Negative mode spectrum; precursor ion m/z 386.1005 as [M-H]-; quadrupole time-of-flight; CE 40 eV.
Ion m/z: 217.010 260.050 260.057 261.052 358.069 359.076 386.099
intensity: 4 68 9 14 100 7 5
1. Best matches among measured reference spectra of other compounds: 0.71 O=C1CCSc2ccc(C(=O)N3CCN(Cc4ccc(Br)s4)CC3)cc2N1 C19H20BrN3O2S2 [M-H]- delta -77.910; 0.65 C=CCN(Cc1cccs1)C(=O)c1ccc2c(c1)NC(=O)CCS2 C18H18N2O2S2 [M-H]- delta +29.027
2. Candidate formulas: C19H21N3O2S2 (+0.7 ppm), C18H18ClN5O3 (-5.3 ppm), C22H14F5N (+8.1 ppm), C12H22FN3O8S (-8.8 ppm), C10H16F3N7O6 (-9.4 ppm); 137 CHNOPSFCl formulas within 10 ppm
3. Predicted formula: C19H21N3O2S2
4. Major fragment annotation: 358.069 C17H16N3O2S2-; 260.050 C12H10N3O2S-
5. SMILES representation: O=C1CCSc2ccc(C(=O)N3CCN(Cc4cccs4)CC3)cc2N1
